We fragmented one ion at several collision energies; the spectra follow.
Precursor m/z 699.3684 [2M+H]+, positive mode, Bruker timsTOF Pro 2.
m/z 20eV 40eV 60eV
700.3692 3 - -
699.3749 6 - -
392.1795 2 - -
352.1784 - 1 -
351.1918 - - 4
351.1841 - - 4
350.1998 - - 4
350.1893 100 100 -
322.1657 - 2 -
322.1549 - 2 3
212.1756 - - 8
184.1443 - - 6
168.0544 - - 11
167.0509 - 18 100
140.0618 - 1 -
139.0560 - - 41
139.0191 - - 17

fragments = 167.0509 C9H8FO2+, 139.0191 C7H4FO2+
formula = C18H24FN3O3
smiles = CCOc1c(F)cccc1C(=O)N1CCC2C(C1)NC(=O)N2C(C)C
